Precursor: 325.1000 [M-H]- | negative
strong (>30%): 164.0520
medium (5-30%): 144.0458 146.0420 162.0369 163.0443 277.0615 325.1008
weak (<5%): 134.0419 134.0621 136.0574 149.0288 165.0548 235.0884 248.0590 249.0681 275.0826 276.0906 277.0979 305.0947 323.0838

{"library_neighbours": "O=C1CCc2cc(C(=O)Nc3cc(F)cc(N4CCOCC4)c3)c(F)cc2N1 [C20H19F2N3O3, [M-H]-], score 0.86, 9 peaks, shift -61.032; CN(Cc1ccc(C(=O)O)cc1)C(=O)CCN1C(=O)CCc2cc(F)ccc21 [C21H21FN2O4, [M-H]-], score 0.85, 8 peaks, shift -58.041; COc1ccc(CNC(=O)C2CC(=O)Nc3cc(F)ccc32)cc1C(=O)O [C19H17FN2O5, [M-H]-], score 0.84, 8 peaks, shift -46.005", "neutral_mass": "326.1067", "candidate_formulas": "C18H15FN2O3 (+1.9 ppm), C13H19ClN6S (-2.4 ppm), C13H21F3N2S2 (-7.8 ppm); 63 CHNOPSFCl formulas within 10 ppm", "formula": "C18H15FN2O3", "smiles": "O1Cc2ccc(NC(=O)c3cc4c(cc3F)NC(=O)CC4)cc2C1", "instrument": "Bruker timsTOF Pro 2", "collision_energy": "40 eV", "ccs": "183.2"}
